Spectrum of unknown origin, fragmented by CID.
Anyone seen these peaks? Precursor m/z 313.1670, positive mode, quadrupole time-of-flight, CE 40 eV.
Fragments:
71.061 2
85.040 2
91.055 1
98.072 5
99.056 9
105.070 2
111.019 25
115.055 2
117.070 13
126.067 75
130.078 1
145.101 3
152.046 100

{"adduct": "[M+H]+", "neutral_mass": "312.1586", "precursor_ion": "C17H21N4O2+", "fragments": "152.046 C6H6N3O2+; 126.067 C5H8N3O+; 117.070 C9H9+; 98.072 C4H8N3+", "formula": "C17H20N4O2", "rdbe": "10", "groups": "methoxy, urea, benzene ring, pyrimidine", "smiles": "COc1ncncc1NC(=O)NCC1(c2ccccc2C)CC1"}
